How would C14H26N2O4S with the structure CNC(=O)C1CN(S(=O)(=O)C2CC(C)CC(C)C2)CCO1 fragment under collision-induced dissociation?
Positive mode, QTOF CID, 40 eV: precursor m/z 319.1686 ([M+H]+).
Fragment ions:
strong (>30%): 86.0607 145.0975
medium (5-30%): 69.0705 116.0168 116.0712 111.1170 114.0553
weak (<5%): 102.0557
CCS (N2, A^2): 173.1
